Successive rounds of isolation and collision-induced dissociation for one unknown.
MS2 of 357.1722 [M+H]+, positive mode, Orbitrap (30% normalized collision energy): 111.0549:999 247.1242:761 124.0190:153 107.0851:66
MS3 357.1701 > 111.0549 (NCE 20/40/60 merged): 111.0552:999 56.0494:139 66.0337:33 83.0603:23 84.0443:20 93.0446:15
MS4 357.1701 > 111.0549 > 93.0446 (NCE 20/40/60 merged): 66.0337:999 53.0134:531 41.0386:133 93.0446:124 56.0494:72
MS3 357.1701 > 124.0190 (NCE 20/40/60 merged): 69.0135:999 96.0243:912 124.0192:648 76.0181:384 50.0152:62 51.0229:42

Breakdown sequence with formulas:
C19H22FN4O2+ -(C14H15FN2O)-> C5H7N2O+ -(H2O)-> C5H5N2+
C19H22FN4O2+ -(C13H19N3O)-> C6H3FNO+
Formula	C19H21FN4O2
Smiles	C1CC2CN(C(=O)c3ccncc3F)CC2(COc2ncc(C)cn2)C1
Name	2-{[2-(3-fluoropyridine-4-carbonyl)-octahydrocyclopenta[c]pyrrol-3a-yl]methoxy}-5-methylpyrimidine
